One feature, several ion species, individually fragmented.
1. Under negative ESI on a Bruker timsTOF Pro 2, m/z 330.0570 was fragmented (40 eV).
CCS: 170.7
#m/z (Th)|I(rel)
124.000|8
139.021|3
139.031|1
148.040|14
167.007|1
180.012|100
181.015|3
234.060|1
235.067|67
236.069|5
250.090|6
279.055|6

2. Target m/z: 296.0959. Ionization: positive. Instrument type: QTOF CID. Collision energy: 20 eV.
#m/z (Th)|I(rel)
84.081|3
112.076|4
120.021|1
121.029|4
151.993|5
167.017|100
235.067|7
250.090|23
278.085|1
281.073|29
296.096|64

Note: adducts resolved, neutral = 295.0876 from 330.0570 as [M+Cl]-; 295.0886 from 296.0959 as [M+H]+.
Predicted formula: C14H17NO4S
Determine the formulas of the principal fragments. from the [M+Cl]- precursor, 279.055 C13H13NO4S-, 250.090 C13H16NO2S-, 235.067 C12H13NO2S-, 180.012 C8H6NO2S-, 139.021 C7H7OS-
Which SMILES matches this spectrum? CS(=O)c1ccc(C(=O)N2CCC(C)(C(=O)O)C2)cc1
